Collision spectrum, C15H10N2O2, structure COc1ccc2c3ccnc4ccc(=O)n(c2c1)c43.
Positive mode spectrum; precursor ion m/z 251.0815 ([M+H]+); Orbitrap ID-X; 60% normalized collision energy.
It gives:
251.082   6.2 C15H11N2O2+
236.058   32.5 C14H8N2O2+
208.063   100.0 C13H8N2O+
180.068   25.4
